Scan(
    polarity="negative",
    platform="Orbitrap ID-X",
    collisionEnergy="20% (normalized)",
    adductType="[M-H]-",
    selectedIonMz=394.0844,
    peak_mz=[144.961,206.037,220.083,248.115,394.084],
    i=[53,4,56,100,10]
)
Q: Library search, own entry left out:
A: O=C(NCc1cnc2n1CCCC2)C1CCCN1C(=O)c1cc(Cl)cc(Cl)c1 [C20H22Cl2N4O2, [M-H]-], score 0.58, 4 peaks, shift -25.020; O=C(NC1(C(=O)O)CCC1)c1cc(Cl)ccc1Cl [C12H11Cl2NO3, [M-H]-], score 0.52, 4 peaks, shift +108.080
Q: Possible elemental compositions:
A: C17H19Cl2N5O2 (+0.2 ppm), C12H24ClFNO8P (+1.2 ppm), C13H14FN9O3S (-1.9 ppm), C17H15F2N3O6 (-3.1 ppm); 89 CHNOPSFCl formulas within 5 ppm
Q: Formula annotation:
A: C17H19Cl2N5O2
Q: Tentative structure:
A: C1CCC(C(=O)NCc2nnc(C)n2C)N1C(=O)c1cc(Cl)ccc1Cl
